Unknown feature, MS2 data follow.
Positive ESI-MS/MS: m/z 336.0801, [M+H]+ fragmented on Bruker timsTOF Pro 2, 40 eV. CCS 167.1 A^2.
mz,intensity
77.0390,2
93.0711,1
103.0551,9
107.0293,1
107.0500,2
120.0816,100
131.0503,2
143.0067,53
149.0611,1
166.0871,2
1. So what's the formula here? C17H15ClFNO3
2. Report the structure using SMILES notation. O=C(Cc1c(F)cccc1Cl)NC(Cc1ccccc1)C(=O)O
